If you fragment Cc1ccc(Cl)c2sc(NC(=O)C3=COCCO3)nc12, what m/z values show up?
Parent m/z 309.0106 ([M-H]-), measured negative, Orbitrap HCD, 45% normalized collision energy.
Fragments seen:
mz,intensity
181.983,22
196.994,100
224.988,13
252.983,9
280.978,12
